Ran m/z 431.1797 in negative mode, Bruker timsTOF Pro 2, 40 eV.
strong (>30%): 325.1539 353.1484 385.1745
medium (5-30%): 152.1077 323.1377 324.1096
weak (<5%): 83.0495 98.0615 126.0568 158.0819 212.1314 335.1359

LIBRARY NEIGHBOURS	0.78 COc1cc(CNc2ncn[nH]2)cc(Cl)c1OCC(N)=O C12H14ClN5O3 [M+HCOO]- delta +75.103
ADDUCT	[M+HCOO]-
FORMULA	C19H25F3N2O3
RDBE	7
SMILES	COC1(C(=O)NC2CCN(c3cccc(C(F)(F)F)c3)CC2)CCOCC1
